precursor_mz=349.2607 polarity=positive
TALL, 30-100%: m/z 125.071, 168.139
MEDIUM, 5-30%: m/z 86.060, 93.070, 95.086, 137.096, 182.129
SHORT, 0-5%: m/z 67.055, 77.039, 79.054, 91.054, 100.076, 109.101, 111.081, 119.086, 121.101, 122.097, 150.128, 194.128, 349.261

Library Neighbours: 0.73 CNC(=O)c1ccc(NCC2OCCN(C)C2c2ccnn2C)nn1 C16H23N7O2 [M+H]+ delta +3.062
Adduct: [M+H]+
Neutral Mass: 348.2525
Formula: C19H32N4O2
Fragments: 182.129 C9H16N3O+; 168.139 C10H18NO+; 137.096 C9H13O+; 125.071 C6H9N2O+; 111.081 C7H11O+; 95.086 C7H11+; 93.070 C7H9+; 86.060 C4H8NO+
Smiles: CN1CCOC(CNC2CCCC23CCOCC3)C1c1ccnn1C
Instrument: Bruker timsTOF Pro 2
Collision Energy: 40 eV
Ccs: 185.6
